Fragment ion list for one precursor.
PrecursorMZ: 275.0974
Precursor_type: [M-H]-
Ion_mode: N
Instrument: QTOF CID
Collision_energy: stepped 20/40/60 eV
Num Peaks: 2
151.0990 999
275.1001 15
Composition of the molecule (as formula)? C13H16N4OS. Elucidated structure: C(C(=O)N1CCCCC1c1nc[nH]n1)c1cccs1.
